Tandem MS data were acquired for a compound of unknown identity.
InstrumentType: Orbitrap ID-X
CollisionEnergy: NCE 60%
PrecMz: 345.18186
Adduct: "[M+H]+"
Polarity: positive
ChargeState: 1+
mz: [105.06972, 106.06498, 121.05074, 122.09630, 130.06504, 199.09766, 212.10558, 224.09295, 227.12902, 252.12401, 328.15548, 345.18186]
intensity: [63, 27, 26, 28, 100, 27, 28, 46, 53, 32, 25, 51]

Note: [M+H]+ assumed; M = 345.18186 - 1.0073 = 344.1746 Da.
My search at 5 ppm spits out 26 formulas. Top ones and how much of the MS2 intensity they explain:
C16H25FN2O5 -0.5 ppm, 72%
C12H24N8O2S +0.8 ppm, 66%
C20H20N6 -1.0 ppm, 100%
C17H21FN6O -4.4 ppm, 95%
Fragment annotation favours C20H20N6, with a -1.0 ppm error and RDBE of 14.
Peak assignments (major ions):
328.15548 C20H18N5+, loss of ammonia (H3N)
252.12401 C14H14N5+, loss of C6H7N
224.09295 C12H10N5+, loss of C8H11N
122.09630 C8H12N+, loss of C12H9N5
106.06498 C7H8N+, loss of C13H13N5
105.06972 C8H9+, loss of C12H12N6
Annotated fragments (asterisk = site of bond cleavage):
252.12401 *c1nc(Nc2ccc(C)cc2C)c2cnn(C)c2n1
224.09295 *c1nc(Nc2ccccc2)nc2c1cnn2C
122.09630 *Nc1ccc(C)cc1C
105.06972 *c1ccc(C)cc1C
Compound: N4-(2,4-dimethylphenyl)-1-methyl-N6-phenyl-1H-pyrazolo[3,4-d]pyrimidine-4,6-diamine. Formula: C20H20N6. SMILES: c1cc(Nc2nc(Nc3ccccc3)nc3c2cnn3C)c(C)cc1C.
